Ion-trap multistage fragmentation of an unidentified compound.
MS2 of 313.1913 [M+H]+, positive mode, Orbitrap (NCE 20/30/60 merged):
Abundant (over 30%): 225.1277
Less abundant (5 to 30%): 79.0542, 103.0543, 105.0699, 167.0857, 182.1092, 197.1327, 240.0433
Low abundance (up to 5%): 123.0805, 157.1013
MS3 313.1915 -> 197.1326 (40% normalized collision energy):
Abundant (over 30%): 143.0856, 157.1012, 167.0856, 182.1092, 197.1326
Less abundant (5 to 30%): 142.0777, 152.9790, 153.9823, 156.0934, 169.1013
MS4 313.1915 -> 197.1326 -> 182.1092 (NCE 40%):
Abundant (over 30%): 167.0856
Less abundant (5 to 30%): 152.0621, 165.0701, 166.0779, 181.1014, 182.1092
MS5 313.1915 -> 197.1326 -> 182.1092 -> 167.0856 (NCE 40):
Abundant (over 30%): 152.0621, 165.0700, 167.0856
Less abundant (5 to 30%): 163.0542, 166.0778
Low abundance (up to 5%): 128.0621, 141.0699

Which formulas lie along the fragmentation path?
C19H25N2O2+ -(C4H8N2O2)-> C15H17+ -(CH3)-> C14H14+ -(CH3)-> C13H11+
FORMULA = C19H24N2O2
SMILES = c1(C)cc(CNC(=O)C(C)N)ccc1Oc1cc(C)cc(C)c1
